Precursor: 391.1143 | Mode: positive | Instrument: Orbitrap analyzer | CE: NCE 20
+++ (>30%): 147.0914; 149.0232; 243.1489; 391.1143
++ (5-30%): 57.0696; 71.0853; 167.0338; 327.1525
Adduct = [M+H]+
Formula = C19H22N2O3S2
Smiles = O=C(Nc1ccc2c(c1)CCCN2S(=O)(=O)c1cccs1)C1CCCC1
